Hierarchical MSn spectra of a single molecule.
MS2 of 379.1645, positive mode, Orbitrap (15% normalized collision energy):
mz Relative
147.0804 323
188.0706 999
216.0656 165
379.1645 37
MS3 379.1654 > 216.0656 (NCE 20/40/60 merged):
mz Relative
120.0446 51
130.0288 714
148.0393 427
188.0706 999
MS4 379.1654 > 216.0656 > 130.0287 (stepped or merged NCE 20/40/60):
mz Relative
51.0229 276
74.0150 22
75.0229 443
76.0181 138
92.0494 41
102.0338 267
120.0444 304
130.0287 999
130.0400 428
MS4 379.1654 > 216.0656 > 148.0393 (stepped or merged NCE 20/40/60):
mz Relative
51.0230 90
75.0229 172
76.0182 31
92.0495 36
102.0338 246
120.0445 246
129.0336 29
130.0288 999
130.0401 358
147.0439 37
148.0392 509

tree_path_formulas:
C22H23N2O4+ -(C10H13NO)-> C12H10NO3+ -(C4H6O2)-> C8H4NO+
C22H23N2O4+ -(C10H13NO)-> C12H10NO3+ -(C4H4O)-> C8H6NO2+
How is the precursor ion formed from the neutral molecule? [M+H]+
Which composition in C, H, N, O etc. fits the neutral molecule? C22H22N2O4
Structure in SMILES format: CC(C)(C(=O)NCc1cccc2c1CCOC2)N1C(=O)c2ccccc2C1=O
